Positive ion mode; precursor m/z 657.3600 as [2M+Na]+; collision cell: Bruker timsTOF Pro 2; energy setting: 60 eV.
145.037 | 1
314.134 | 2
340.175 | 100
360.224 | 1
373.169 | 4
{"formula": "C16H23N5O2", "smiles": "Cc1[nH]nc(C(=O)NCC2CCCOC2c2cnn(C)c2)c1C"}
